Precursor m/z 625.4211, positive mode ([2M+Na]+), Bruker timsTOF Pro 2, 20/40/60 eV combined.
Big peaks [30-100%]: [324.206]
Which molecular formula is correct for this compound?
C18H27N3O
Annotated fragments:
324.206 C18H27N3NaO+
